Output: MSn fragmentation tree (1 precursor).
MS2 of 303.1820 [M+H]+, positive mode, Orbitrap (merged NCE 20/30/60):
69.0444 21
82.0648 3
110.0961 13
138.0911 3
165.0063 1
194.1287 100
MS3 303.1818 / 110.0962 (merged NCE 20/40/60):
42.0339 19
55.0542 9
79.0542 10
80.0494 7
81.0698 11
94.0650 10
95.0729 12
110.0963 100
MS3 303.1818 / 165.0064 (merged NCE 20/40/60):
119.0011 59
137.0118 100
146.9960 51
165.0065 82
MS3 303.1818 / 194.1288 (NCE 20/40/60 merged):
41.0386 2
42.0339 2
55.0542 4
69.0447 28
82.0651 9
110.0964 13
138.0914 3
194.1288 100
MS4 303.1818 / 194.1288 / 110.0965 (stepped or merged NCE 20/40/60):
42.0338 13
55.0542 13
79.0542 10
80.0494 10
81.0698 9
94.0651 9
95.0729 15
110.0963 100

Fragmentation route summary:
C16H23N4O2+, minus C9H11N3O2 gives C7H12N+
C16H23N4O2+, minus C6H7NO gives C10H16N3O+, minus C3H4N2O gives C7H12N+
Candidate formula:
C16H22N4O2
Proposed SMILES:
Cc1cc(OCC2CCN(Cc3nc(C)no3)CC2)ccn1
